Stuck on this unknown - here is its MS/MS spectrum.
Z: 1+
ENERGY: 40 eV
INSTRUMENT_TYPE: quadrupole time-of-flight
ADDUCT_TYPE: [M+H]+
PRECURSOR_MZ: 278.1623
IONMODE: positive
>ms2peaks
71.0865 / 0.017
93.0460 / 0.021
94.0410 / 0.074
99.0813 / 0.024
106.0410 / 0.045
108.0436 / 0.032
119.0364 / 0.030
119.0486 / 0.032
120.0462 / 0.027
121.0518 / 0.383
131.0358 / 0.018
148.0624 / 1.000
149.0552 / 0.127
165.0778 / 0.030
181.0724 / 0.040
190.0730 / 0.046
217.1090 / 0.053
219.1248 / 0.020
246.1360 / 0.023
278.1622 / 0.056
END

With [M+H]+ as the ion type, we get M = 278.1623 - 1.0073 = 277.1550.
11 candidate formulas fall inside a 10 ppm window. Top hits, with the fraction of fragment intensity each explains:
C11H24N3O3P -1.8 ppm, 83%
C13H19N5O2 +4.1 ppm, 94%
C12H23NO6 +9.0 ppm, 81%
Fragment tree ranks C13H19N5O2 first (+4.1 ppm, RDBE 7).
Main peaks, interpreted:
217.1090 C11H13N4O+, loss of C2H7NO
190.0730 C8H8N5O+, loss of C5H12O
148.0624 C6H6N5+, loss of C7H14O2
108.0436 C6H6NO+, loss of C7H14N4O
106.0410 C5H4N3+, loss of C8H16N2O2
94.0410 C4H4N3+, loss of C9H16N2O2
Compound: 2-(methoxymethyl)-5-[5-(2-methylbutyl)-1,2,4-oxadiazol-3-yl]pyrimidin-4-amine. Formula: C13H19N5O2. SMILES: C(C)(CC)Cc1nc(-c2cnc(COC)nc2N)no1.
